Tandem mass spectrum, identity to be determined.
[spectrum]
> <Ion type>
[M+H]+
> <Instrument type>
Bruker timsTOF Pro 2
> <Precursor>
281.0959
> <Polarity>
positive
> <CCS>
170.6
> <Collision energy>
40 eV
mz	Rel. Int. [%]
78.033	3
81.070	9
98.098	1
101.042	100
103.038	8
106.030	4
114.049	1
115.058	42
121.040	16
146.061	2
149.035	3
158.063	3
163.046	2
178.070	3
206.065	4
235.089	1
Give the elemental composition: C13H16N2O3S
In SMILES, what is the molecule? CC1(CNC(=O)c2ccc(C(=O)O)nc2)CCCS1
Title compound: 5-{[(2-methylthiolan-2-yl)methyl]carbamoyl}pyridine-2-carboxylic acid
